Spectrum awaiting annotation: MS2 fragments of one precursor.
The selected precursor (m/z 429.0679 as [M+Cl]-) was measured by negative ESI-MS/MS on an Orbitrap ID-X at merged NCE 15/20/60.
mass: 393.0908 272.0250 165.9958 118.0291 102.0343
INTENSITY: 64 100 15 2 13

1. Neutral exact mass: 394.0987
2. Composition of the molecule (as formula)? C21H18N2O4S
3. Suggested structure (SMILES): COc1ccc(CN(C2=NS(=O)(=O)c3ccccc32)c2ccc(O)cc2)cc1
